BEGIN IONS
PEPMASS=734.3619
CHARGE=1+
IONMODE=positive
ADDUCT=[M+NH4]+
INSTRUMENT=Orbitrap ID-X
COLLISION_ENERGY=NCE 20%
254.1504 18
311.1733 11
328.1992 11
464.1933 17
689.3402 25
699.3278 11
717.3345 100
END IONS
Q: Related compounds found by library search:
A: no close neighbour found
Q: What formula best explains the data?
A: C36H44N8O8
Q: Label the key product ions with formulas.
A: 717.3345 C36H45N8O8+, 699.3278 C36H43N8O7+, 689.3402 C35H45N8O7+
Q: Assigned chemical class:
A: Amino acids, peptides, and analogues
Q: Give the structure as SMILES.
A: CC(C)C1NC(=O)CNC(=O)C2CCCN2C(=O)C(Cc2c[nH]c3ccccc23)NC(=O)CNC(=O)C(Cc2ccc(O)cc2)NC(=O)CNC1=O
Q: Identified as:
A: Cyclo(glycyltryptophylprolylglycylvalylglycyltyrosyl)
